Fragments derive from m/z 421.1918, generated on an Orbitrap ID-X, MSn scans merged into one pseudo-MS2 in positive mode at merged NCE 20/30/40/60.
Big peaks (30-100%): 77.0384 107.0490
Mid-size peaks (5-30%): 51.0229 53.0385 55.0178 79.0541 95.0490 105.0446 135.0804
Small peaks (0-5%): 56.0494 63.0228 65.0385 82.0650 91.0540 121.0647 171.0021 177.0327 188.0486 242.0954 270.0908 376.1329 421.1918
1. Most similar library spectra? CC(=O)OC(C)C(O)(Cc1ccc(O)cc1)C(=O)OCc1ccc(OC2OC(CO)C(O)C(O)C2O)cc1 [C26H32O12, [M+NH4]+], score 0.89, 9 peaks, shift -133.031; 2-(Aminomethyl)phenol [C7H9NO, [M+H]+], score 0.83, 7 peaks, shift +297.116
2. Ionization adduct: [M+H]+
3. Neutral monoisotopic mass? 420.1831
4. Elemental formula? C20H28N4O4S
5. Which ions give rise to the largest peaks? 135.0804 C9H11O+, 107.0490 C7H7O+, 105.0446 C6H5N2+, 95.0490 C6H7O+, 79.0541 C6H7+, 77.0384 C6H5+, 55.0178 C3H3O+, 51.0229 C4H3+
6. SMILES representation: CCOc1ccc(CNC(=O)C2CCN(S(=O)(=O)c3cn(CC)cn3)CC2)cc1
7. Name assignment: N-[(4-ETHOXYPHENYL)METHYL]-1-[(1-ETHYL-1H-IMIDAZOL-4-YL)SULFONYL]PIPERIDINE-4-CARBOXAMIDE
